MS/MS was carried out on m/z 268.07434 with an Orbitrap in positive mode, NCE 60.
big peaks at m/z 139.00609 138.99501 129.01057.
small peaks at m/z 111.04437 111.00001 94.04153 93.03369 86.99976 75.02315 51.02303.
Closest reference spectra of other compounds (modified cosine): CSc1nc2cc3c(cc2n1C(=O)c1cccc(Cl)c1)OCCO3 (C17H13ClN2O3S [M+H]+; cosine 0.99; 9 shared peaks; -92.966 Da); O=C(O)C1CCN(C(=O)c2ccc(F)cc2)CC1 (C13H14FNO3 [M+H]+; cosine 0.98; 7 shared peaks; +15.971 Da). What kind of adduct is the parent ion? [M+H]+. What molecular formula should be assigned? C13H14ClNO3. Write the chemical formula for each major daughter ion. 138.99501 C7H4ClO+, 111.00001 C6H4Cl+, 93.03369 C6H5O+. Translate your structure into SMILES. O=C(O)C1CCN(C(=O)c2ccc(Cl)cc2)CC1.
